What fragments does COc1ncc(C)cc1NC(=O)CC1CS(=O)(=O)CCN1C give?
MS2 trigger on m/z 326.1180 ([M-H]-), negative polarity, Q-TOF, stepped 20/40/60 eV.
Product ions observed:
mass_to_charge = { 162.0595,119.0170,122.0473,326.1207,131.0170,105.0007,78.9864,137.0710,63.9638 };
relInt = { 1.00,0.27,0.18,0.09,0.09,0.05,0.05,0.04,0.04 };
ion = ["C6H12NO2S-","C4H7O2S-","","C14H20N3O4S-","C5H7O2S-","C3H5O2S-","CH3O2S-","C7H9N2O-","O2S-"]
CCS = 178.8
